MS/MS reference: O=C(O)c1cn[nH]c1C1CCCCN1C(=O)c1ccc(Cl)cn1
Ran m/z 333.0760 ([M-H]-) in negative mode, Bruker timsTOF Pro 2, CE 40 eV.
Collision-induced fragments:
155.002; 100 | 133.077; 73
117.045; 45 | 176.087; 24
90.035; 21 | 333.075; 12
107.062; 9
Collision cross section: 249.2
